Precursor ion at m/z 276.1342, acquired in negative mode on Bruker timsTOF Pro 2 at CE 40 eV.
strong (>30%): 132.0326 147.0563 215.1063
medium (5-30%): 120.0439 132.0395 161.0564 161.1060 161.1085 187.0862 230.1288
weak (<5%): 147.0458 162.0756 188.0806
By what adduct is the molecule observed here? [M-H]-. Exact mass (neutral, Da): 277.1426. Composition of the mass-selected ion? C14H18N3O3-. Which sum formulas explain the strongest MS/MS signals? 230.1288 C13H16N3O-, 187.0862 C11H11N2O-, 161.1085 C10H13N2-, 147.0563 C8H7N2O-, 132.0326 C7H4N2O-. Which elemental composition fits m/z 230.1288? C13H16N3O-. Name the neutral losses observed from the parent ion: CH2O2 (formic acid (or H2O + CO)) to 230.1288. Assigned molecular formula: C14H19N3O3. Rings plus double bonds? 7. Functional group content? carboxylic acid; amide; aniline nitrogen; pyridine; piperidine. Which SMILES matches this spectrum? C1CCCN(c2ncccc2C(=O)NC(C)C(=O)O)C1.
